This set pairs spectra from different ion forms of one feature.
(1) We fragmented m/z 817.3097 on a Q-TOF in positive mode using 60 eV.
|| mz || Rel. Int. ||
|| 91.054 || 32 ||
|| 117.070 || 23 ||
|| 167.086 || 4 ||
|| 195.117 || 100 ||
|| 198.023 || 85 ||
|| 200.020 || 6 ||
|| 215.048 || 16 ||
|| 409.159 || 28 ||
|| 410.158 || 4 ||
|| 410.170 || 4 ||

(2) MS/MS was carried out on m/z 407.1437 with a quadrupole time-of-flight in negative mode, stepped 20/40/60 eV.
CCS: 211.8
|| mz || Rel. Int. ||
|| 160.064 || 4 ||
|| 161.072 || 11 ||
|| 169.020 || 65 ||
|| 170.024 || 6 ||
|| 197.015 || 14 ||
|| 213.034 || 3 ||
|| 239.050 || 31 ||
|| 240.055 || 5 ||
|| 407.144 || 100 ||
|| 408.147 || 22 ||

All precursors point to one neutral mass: 408.1512 from 817.3097 as [2M+H]+, 408.1510 from 407.1437 as [M-H]-.
Question: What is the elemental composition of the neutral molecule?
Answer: C23H24N2O3S
Question: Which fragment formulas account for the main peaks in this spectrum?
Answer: from the [2M+H]+ precursor, 215.048 C8H11N2O3S+, 198.023 C8H8NO3S+, 195.117 C15H15+, 117.070 C9H9+, 91.054 C7H7+
Question: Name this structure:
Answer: N-(1,1-diphenylpropan-2-yl)-4-methanesulfonamidobenzamide
Question: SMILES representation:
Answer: CC(NC(=O)c1ccc(NS(C)(=O)=O)cc1)C(c1ccccc1)c1ccccc1
